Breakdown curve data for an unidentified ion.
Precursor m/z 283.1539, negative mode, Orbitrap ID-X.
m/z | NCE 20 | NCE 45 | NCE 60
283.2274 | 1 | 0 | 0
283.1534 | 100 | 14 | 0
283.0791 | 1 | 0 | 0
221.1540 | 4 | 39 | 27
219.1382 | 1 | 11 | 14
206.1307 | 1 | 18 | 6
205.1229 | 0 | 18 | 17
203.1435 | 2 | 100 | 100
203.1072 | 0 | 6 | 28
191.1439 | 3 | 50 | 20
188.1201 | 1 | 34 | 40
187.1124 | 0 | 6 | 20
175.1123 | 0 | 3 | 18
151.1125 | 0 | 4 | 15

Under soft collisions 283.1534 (C15H23O5-) leads; under hard collisions 203.1435 (C14H19O-) leads.
1. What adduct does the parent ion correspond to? [M-H]-
2. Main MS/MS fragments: 221.1540 C14H21O2-, 219.1382 C14H19O2-, 206.1307 C13H18O2-, 205.1229 C13H17O2-, 203.1435 C14H19O-, 203.1072 C13H15O2-, 191.1439 C13H19O-, 188.1201 C13H16O-
3. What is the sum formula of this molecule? C15H24O5
4. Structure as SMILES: CC1(C)CCCC2(C)C1C(O)C=C(CO)C2(O)C(=O)O
